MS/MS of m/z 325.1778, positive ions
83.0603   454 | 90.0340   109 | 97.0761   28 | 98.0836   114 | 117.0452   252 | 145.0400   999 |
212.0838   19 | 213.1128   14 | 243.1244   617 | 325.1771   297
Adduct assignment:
[M+H]+
Formula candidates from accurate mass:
C17H20N6O (+2.0 ppm), C16H24F4O2 (-2.2 ppm), C18H25FO4 (-9.8 ppm); 35 CHNOPSFCl formulas within 10 ppm
Write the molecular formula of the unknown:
C17H20N6O
Which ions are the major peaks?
243.1244 C13H15N4O+, 145.0400 C8H5N2O+, 117.0452 C7H5N2+, 98.0836 C5H10N2+, 90.0340 C6H4N+, 83.0603 C4H7N2+
m/z 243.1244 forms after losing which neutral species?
C4H6N2
Which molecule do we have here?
7-[4-methyl-3-(1-methyl-1H-imidazol-2-yl)piperazine-1-carbonyl]-1H-indazole
Inferred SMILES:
CN1CCN(C(=O)c2cccc3cn[nH]c23)CC1c1nccn1C
Instrument:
Bruker timsTOF Pro 2
Which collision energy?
20/40/60 eV combined
Collision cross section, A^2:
174.8
